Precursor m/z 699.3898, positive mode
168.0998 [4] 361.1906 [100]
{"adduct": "[2M+Na]+", "formula": "C18H27FN2O3", "groups": "alcohol; urea; benzene ring; morpholine; aryl fluoride", "smiles": "CC(O)CC1COCCN1C(=O)NCC(C)(C)c1cccc(F)c1", "name": "N-[2-(3-fluorophenyl)-2-methylpropyl]-3-(2-hydroxypropyl)morpholine-4-carboxamide", "instrument": "Bruker timsTOF Pro 2", "collision_energy": "stepped 20/40/60 eV", "ccs": "257.8"}
